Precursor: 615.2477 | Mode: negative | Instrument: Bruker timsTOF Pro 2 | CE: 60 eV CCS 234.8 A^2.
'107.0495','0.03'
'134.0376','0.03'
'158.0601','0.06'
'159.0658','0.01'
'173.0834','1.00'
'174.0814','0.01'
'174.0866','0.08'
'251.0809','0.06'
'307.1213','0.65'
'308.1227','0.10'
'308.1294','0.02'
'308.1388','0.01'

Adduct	[2M-H]-
Formula	C17H16N4O2
Smiles	Cn1cnc(-c2cccc(NC(=O)Cc3ccc(O)cc3)c2)n1
